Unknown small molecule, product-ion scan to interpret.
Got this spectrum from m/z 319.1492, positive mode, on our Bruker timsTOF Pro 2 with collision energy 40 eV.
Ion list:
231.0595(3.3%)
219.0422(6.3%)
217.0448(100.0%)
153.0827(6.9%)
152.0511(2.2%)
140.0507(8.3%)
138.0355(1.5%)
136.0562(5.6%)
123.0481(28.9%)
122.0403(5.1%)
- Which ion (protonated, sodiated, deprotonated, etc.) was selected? [M+H]+
- Neutral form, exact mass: 318.1413
- What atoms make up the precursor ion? C14H24FN2O3S+
- What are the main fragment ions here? 231.0595 C9H12FN2O2S+; 217.0448 C8H10FN2O2S+; 136.0562 C8H7FN+; 122.0403 C7H5FN+
- What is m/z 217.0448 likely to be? C8H10FN2O2S+
- Which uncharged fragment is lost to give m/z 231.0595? C5H12O
- Identify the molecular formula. C14H23FN2O3S
- Hydrogen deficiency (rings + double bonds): 4
- Which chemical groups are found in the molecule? methoxy; aniline nitrogen; sulfonamide; benzene ring; aryl fluoride
- Can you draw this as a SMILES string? CNS(=O)(=O)c1ccc(NCC(OC)C(C)(C)C)c(F)c1
